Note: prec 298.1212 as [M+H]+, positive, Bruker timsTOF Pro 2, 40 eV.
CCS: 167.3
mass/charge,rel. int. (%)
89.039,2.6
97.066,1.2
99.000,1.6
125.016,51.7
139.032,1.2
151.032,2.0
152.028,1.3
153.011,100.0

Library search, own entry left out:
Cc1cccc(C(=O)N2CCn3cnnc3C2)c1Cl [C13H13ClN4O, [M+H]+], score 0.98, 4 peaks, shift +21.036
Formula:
C15H20ClNO3
Major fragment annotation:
153.011 C8H6ClO+, 125.016 C7H6Cl+
RDBE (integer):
6
Elucidated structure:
c1(C(=O)NC(COC)C2CCCO2)ccc(Cl)cc1C
